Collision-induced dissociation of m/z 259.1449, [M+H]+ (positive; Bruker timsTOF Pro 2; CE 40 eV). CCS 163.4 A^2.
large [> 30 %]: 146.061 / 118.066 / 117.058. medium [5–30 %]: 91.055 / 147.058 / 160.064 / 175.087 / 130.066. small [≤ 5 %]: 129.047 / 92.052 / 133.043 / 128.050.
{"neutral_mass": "258.1368", "precursor_ion": "C15H19N2O2+", "fragments": "175.087 C10H11N2O+; 160.064 C9H8N2O+; 146.061 C9H8NO+; 118.066 C8H8N+; 117.058 C8H7N+", "formula": "C15H18N2O2", "rdbe": "8", "groups": "amide; alcohol; pyridine", "smiles": "C1(c2ncccc2C(=O)N2CC(O)(C3CC3)C2)CC1"}
